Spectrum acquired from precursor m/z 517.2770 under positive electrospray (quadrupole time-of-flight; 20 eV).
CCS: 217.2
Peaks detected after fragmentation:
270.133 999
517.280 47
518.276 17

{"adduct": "[2M+Na]+", "formula": "C12H17N5O", "precursor_ion": "C24H34N10NaO2+", "rdbe": "7"}
